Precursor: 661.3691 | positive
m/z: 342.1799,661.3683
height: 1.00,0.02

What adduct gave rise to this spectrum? [2M+Na]+. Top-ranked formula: C17H25N3O3. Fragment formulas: 342.1799 C17H25N3NaO3+. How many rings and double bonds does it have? 7. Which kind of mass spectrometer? Bruker timsTOF Pro 2. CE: stepped 20/40/60 eV. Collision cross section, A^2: 254.3.
